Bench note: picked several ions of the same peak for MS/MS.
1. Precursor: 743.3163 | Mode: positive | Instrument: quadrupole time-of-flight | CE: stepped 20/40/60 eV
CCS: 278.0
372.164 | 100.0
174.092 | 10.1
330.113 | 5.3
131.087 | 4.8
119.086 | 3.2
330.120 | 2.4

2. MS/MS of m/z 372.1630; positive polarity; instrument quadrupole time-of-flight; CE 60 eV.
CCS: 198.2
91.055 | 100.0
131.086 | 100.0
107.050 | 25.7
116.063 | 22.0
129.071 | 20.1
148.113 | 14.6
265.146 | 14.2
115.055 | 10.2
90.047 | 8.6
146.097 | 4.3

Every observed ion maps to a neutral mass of 371.1545 from 743.3163 as [2M+H]+, 371.1557 from 372.1630 as [M+H]+.
Molecular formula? C21H25NO3S
Peak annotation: from the [M+H]+ precursor, 148.113 C10H14N+; 131.086 C10H11+; 129.071 C10H9+; 116.063 C9H8+; 91.055 C7H7+
Top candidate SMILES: CC1Cc2ccccc2CN1C(=O)Cc1ccc(S(=O)(=O)C(C)C)cc1
